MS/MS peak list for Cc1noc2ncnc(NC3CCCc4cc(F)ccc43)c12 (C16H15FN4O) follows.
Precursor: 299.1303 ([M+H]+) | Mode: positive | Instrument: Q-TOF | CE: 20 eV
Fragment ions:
{"x": [107.025, 124.052, 149.077, 151.062, 299.131], "y": [7, 5, 57, 100, 4]}
Collision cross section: 170.9
